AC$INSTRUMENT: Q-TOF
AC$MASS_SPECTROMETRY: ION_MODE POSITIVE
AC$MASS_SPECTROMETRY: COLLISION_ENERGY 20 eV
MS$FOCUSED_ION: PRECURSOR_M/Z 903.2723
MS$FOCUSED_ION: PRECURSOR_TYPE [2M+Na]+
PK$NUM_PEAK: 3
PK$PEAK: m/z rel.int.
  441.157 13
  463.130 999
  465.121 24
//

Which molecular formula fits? C23H24N2O5S.
